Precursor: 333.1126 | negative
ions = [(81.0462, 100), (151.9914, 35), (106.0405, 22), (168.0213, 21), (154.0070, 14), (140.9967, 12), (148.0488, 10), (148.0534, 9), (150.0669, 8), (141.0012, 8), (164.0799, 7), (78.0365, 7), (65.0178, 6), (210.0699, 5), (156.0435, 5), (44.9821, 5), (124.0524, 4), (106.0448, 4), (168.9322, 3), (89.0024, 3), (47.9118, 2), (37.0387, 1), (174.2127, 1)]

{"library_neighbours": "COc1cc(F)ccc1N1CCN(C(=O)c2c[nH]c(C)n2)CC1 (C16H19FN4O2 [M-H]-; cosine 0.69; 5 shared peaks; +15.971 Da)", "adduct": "[M-H]-", "formula": "C16H19ClN4O2", "rdbe": "9", "smiles": "COc1ccc(Cl)cc1N1CCC(NC(=O)c2cc(C)n[nH]2)C1", "instrument": "Bruker timsTOF Pro 2", "collision_energy": "60 eV", "ccs": "185.5"}
